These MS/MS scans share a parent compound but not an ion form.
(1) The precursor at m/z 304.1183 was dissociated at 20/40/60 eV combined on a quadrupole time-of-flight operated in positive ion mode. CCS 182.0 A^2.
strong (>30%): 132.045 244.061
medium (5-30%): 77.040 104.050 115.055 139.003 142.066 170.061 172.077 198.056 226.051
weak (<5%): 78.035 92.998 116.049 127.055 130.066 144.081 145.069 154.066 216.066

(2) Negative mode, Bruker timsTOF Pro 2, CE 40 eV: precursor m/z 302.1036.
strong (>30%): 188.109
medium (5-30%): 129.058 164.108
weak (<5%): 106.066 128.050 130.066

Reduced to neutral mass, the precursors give 303.1110 from 304.1183 as [M+H]+; 303.1109 from 302.1036 as [M-H]-.
1. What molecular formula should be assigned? C16H17NO5
2. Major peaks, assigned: from the [M-H]- precursor, 164.108 C10H14NO-, 130.066 C9H8N-, 129.058 C9H7N-
3. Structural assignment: CC(C)OCc1cccc(NC(=O)c2cc(C(=O)O)co2)c1
